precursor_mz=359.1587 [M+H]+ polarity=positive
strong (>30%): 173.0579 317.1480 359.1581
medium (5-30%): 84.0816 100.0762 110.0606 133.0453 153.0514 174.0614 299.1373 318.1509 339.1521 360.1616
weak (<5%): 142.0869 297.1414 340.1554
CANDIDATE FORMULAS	C17H21F3N2O3 (+2.8 ppm), C15H26N4O2S2 (+4.8 ppm), C11H24ClFN6O4 (-4.8 ppm), C11H22F3N6O2P (+5.7 ppm), C17H24ClF5 (+7.7 ppm); 73 CHNOPSFCl formulas within 10 ppm
FORMULA	C17H21F3N2O3
DIAGNOSTIC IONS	84.0816 = tetrahydropyridinium (piperidine type)
GROUPS	amide, alcohol, benzene ring, piperidine, trifluoromethyl
SMILES	c1(C(F)(F)F)ccc(CNC(=O)C2(O)CCCN(C(C)=O)C2)c(C)c1
INSTRUMENT	Bruker timsTOF Pro 2
COLLISION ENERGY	20/40/60 eV combined
CCS	183.3
